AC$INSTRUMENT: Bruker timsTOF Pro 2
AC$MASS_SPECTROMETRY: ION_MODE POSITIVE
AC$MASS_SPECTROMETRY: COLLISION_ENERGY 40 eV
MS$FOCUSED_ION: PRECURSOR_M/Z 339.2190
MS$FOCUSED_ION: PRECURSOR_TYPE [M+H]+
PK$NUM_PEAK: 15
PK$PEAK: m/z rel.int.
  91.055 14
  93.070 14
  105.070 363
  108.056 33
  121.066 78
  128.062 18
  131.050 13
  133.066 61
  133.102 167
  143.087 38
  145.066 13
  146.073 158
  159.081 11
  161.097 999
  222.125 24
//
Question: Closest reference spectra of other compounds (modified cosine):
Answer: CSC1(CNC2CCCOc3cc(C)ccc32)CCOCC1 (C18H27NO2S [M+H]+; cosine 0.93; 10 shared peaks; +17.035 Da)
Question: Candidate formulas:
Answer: C17H35FOS2 (+1.1 ppm), C20H26N4O (+3.1 ppm), C19H30O5 (+7.1 ppm); 23 CHNOPSFCl formulas within 10 ppm
Question: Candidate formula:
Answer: C20H26N4O
Question: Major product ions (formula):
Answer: 161.097 C11H13O+; 146.073 C8H8N3+; 133.102 C10H13+; 121.066 C8H9O+; 105.070 C8H9+
Question: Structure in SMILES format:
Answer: C1(NC2CCCOc3ccc(C)cc32)CCN(c2ncccn2)CC1
